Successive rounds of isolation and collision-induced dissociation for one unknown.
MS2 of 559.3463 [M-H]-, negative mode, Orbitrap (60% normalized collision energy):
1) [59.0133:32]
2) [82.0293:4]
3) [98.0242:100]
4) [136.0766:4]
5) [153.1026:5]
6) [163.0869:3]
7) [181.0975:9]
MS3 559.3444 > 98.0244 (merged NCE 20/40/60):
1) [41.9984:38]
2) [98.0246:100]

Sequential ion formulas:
C25H47N6O8- -(C21H43N5O6)-> C4H4NO2-
1. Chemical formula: C25H48N6O8
2. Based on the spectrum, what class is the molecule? Carboxylic acids and derivatives / Carboxylic acid derivatives
3. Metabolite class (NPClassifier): Fatty acids / Fatty amides / N-acyl amines
4. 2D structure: C(CN)CCCN(O)C(=O)CCC(=O)NCCCCCN(O)C(=O)CCC(=O)NCCCCCN(O)C(C)=O
5. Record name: deferoxamine
